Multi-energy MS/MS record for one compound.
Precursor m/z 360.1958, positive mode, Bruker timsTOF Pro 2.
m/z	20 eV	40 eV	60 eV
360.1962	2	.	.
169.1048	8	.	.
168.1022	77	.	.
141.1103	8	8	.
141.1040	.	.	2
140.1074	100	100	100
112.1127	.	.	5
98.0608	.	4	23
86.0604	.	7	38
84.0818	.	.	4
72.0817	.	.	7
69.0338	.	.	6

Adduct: [M+H]+
Formula: C16H29N3O4S
Smiles: CC(C)C(C(=O)N(C)C1CCN(S(C)(=O)=O)CC1)N1CCCC1=O
